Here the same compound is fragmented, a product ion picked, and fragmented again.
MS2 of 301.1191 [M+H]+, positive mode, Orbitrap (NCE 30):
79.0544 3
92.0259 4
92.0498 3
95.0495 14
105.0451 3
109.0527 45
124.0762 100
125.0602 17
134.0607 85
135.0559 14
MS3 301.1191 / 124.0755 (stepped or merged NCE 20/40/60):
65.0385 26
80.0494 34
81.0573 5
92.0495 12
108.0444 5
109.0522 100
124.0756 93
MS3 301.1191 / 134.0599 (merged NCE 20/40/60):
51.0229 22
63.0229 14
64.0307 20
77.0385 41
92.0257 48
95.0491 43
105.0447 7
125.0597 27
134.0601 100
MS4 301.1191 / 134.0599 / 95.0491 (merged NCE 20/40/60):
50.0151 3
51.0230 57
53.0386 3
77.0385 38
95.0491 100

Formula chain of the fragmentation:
C16H17N2O4+, minus C9H7NO3 gives C7H10NO+
C16H17N2O4+, minus C8H9NO3 gives C8H8NO+, minus C2HN gives C6H7O+
{"formula": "C16H16N2O4", "smiles": "COc1ccc(C=NOC(=O)Nc2ccccc2OC)cc1"}
